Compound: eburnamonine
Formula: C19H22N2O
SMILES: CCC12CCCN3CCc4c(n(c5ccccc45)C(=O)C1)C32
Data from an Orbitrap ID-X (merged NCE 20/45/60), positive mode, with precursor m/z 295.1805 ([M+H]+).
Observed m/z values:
strong (>30%): 295.1810 [C19H23N2O+]
medium (5-30%): 44.0495 [C2H6N+] 70.0651 [C4H8N+] 84.0807 [C5H10N+] 144.0810 [C10H10N+] 197.0840 [C13H11NO+] 223.0998 [C15H13NO+] 238.1233 [C16H16NO+] 266.1538 [C18H20NO+]
weak (<5%): 226.1233 [C15H16NO+] 237.1156 [C16H15NO+] 252.1390 [C17H18NO+]
